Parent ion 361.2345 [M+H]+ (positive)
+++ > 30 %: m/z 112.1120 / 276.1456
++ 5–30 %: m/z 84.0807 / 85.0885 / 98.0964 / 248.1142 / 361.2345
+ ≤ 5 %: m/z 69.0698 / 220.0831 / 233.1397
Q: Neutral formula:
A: C18H28N6O2
Q: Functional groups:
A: tertiary amine; piperidine; imidazole; pyrimidine
Q: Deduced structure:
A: Cn1c(=O)[nH]c(=O)c2c1nc(N1CCCCC1)n2CCN1CCCCC1
Q: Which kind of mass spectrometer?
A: Orbitrap ID-X
Q: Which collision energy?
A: NCE 45%
